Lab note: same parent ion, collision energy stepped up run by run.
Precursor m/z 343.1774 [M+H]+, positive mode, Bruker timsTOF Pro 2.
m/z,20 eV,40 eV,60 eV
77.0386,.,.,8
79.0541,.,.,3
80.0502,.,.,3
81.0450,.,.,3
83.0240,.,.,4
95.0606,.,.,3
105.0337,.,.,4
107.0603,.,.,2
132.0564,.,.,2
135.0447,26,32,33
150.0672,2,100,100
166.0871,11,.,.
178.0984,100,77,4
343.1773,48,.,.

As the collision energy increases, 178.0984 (C9H12N3O+) gives way to 150.0672 (C7H8N3O+) as the dominant ion.
1. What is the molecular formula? C18H22N4O3
2. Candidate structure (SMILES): c1c(CN(C)C(=O)Nc2cc(C3CCC3)nn2C)ccc2c1OCO2
